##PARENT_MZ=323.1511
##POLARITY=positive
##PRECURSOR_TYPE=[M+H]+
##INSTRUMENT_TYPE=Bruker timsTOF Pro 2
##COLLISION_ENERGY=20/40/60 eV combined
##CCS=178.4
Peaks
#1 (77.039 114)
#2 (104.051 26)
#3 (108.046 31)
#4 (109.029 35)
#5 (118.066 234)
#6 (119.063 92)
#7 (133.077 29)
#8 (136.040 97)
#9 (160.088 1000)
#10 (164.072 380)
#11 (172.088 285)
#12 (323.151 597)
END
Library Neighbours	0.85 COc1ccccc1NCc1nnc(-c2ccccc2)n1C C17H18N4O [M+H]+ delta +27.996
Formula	C18H18N4O2
Fragments	172.088 C10H10N3+, 164.072 C9H10NO2+, 160.088 C9H10N3+, 118.066 C8H8N+, 77.039 C6H5+
Diagnostic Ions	77.039 = phenyl
Groups	aniline nitrogen, benzene ring
Smiles	Cn1c(CNc2cccc3c2OCCO3)nnc1-c1ccccc1
